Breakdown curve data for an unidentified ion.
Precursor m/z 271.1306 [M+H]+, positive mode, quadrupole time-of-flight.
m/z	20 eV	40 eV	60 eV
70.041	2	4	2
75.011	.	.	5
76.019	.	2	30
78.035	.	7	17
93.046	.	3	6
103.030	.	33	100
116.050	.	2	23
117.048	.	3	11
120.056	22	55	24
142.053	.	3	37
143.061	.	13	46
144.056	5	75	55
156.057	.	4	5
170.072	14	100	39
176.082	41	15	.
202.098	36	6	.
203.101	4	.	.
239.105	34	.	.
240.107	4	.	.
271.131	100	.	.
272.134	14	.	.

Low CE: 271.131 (C13H15N6O+) most intense. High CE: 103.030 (C6H3N2+) most intense.
What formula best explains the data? C13H14N6O
Elucidated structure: COC1CC(c2ncn[nH]2)N(c2cc(C#N)ccn2)C1
